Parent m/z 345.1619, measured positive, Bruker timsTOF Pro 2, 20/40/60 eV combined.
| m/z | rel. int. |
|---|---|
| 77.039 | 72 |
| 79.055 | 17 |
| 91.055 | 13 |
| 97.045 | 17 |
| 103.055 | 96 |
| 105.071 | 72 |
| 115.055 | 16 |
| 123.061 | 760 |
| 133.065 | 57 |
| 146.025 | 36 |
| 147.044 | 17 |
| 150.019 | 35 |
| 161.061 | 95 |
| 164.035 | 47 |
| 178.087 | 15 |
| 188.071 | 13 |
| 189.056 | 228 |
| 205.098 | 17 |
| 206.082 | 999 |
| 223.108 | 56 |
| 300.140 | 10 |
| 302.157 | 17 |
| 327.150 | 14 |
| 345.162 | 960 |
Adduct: [M+H]+
Formula: C19H21FN2O3
Diagnostic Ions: 77.039 = phenyl
Rdbe: 10
Smiles: Cc1ccc(CNC(=O)c2coc3c2C(=O)NCC(C)(C)C3)cc1F
